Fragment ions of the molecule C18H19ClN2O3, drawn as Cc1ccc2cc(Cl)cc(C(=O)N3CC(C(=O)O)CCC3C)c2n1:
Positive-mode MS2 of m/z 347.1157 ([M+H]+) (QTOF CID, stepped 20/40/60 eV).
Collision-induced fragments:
Peak m/z	rel. int.	assignment
140.050	63	C10H6N+
141.058	238	C10H7N+
149.016	126
176.027	225	C10H7ClN+
204.022	1000	C11H7ClNO+
222.033	75
347.116	491	C18H20ClN2O3+
